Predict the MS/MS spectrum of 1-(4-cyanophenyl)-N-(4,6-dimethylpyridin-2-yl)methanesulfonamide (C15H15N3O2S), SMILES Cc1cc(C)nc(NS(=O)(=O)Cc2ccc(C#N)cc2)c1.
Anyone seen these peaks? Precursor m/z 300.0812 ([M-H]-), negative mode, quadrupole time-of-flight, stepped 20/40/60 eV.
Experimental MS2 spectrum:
102.0359:13[C7H4N-] 105.0465:100[C6H5N2-] 120.0697:22[C7H8N2-] 167.0297:2[C7H7N2OS-]
184.0316:17 236.1198:11 300.0817:64[C15H14N3O2S-]
